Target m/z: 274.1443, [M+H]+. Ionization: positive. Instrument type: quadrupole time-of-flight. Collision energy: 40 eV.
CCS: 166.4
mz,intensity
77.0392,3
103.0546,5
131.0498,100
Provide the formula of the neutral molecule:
C16H19NO3
What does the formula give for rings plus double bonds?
8
2D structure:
CC1(C(=O)O)CCN(Cc2cc3ccccc3o2)CC1
